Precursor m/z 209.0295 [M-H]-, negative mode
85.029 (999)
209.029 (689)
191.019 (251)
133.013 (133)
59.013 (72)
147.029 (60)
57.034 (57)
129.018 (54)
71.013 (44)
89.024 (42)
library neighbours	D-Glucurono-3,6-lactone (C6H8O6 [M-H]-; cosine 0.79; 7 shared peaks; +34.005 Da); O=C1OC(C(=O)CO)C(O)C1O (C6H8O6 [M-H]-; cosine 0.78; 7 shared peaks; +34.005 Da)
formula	C6H10O8
fragments	191.019 C6H7O7-; 133.013 C4H5O5-; 85.029 C4H5O2-
diagnostic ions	59.013 = acetate or sugar cross-ring ion
class	Organic oxygen compounds / Organooxygen compounds
np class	Fatty acids > Fatty Acids and Conjugates
name	mucic acid
smiles	O=C(O)C(O)C(O)C(O)C(O)C(=O)O
reported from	Homo sapiens, Solanum lycopersicum, Solanum tuberosum
instrument	Orbitrap ID-X
collision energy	NCE 20
